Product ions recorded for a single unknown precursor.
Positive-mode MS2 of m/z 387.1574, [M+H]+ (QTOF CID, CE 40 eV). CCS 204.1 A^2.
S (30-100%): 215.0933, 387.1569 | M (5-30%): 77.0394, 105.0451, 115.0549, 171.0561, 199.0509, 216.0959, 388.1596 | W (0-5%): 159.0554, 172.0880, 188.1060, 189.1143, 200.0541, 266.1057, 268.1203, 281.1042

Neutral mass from [M+H]+: 387.1574 - 1.0073 = 386.1501 Da.
With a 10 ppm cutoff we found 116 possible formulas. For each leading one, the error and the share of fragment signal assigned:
C16H21F3N6S +0.2 ppm, 97%
C12H20FN10O2P +2.3 ppm, 97%
C21H18N6O2 +2.6 ppm, 96%
Tied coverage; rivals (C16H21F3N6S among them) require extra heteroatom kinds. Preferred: C21H18N6O2, +2.6 ppm, RDBE 16.
Annotated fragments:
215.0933 C11H11N4O+, loss of C10H8N2O
199.0509 C11H7N2O2+, loss of C10H12N4
171.0561 C10H7N2O+, loss of C11H12N4O
77.0394 C6H5+, loss of C15H14N6O2; phenyl
Annotation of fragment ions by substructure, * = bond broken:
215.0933 *C(=O)Nc1cccc(-c2nnc(C)n2C)c1
199.0509 *C(=O)c1ccc(=O)n(-c2ccccc2)n1
171.0561 *c1ccc(=O)n(-c2ccccc2)n1
77.0394 *c1ccccc1
The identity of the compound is Cc1nnc(-c2cccc(NC(=O)c3ccc(=O)n(-c4ccccc4)n3)c2)n1C, formula C21H18N6O2.
